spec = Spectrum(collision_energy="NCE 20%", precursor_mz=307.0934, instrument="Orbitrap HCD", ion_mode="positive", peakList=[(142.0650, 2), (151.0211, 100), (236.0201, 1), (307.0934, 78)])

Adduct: [M+H]+
Neutral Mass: 306.0861
Formula: C15H18N2OS2
Precursor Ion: C15H19N2OS2+
Fragments: 151.0211 C8H7OS+
Smiles: CSc1ccccc1C(=O)Nc1nc(C(C)(C)C)cs1
